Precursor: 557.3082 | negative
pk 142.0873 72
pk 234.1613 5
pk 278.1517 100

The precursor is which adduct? [2M-H]-
Molecular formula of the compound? C14H21N3O3
Major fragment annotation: 278.1517 C14H20N3O3-; 234.1613 C13H20N3O-; 142.0873 C7H12NO2-
Which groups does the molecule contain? carboxylic acid, amide, piperidine, pyrazole
Proposed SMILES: N1(C(=O)Cc2c(C)n[nH]c2C)CCCCC1CC(=O)O
Instrument: Bruker timsTOF Pro 2
Energy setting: stepped 20/40/60 eV
Collision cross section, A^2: 232.4
